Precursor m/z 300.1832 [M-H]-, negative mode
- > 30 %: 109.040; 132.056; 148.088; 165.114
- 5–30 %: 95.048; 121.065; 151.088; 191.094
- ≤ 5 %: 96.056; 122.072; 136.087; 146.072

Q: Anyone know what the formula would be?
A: C16H23N5O
Q: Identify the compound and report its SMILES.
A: Cc1nc(C2CCCCN2C(=O)c2cccn2C(C)C)n[nH]1
Q: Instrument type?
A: Bruker timsTOF Pro 2
Q: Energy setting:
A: 40 eV
Q: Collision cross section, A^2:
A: 187.3
